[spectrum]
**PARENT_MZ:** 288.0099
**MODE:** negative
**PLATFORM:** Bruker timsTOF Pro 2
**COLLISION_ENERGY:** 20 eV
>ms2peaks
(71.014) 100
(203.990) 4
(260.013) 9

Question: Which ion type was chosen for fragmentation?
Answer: [M-H]-
Question: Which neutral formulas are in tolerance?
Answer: C11H12ClNO4S (-1.3 ppm), C15H4ClN5 (+5.7 ppm), C9H11ClF3NO2S (+7.1 ppm), C7H5F2N7O2S (-7.5 ppm); 54 CHNOPSFCl formulas within 10 ppm
Question: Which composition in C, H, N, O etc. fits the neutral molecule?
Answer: C11H12ClNO4S
Question: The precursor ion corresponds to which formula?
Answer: C11H11ClNO4S-
Question: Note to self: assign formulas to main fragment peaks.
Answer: 260.013 C10H11ClNO3S-, 203.990 C7H7ClNO2S-, 71.014 C3H3O2-
Question: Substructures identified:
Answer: carboxylic acid; sulfonamide; benzene ring; aryl chloride
Question: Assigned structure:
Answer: Cc1cc(S(=O)(=O)N2CCC2C(=O)O)ccc1Cl
